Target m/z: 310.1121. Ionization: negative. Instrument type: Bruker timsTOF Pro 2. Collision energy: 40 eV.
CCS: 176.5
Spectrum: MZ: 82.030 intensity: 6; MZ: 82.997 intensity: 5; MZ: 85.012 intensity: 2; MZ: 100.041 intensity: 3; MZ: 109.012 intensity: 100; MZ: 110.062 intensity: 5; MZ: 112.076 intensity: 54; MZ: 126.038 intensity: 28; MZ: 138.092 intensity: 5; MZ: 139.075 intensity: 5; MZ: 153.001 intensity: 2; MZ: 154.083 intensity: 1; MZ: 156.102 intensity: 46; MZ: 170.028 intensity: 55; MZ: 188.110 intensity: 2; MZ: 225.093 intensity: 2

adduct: [M-H]-
neutral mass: 311.1191
formula: C15H21NO4S
precursor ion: C15H20NO4S-
fragments: 170.028 C7H8NO2S-, 156.102 C8H14NO2-, 126.038 C6H8NS-, 112.076 C6H10NO-, 109.012 C6H5S-
smiles: CC1CCC(CCC(=O)NC(CC(=O)O)c2cccs2)O1
